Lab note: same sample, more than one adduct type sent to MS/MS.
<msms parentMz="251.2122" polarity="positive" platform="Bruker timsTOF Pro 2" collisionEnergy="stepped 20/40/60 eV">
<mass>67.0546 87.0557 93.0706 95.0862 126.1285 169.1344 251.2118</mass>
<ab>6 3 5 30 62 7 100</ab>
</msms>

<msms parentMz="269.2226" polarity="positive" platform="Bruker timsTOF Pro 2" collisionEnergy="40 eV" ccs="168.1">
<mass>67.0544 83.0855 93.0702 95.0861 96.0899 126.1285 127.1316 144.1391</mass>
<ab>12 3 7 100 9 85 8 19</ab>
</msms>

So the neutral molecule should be 268.2155 from 251.2122 as [M+H-H2O]+, 268.2153 from 269.2226 as [M+H]+.
FORMULA: C15H28N2O2
FRAGMENTS: from the [M+H]+ precursor, 144.1391 C8H18NO+; 126.1285 C8H16N+; 95.0861 C7H11+; 93.0702 C7H9+; 67.0544 C5H7+
SMILES: CC(NC(=O)N(C)CC1CCCCC1O)C1CCC1
